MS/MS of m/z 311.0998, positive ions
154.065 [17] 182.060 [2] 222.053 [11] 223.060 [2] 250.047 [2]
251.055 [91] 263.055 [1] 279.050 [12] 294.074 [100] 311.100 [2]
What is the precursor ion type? [M+H]+
Possible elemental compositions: C15H13F3N2O2 (-1.3 ppm), C11H19ClN2O6 (-2.1 ppm), C8H13F3N8S (-3.5 ppm), C10H16F6N2S (-4.2 ppm); 32 CHNOPSFCl formulas within 5 ppm
Composition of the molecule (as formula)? C15H13F3N2O2
Which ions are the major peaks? 294.074 C15H11F3NO2+, 279.050 C14H8F3NO2+, 251.055 C13H8F3NO+
What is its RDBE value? 9
Proposed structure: COc1ccc(Nc2cccc(C(F)(F)F)c2)c(C(N)=O)c1
MS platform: Orbitrap ID-X, MSn scans merged into one pseudo-MS2
Energy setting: merged NCE 15/20/40/60
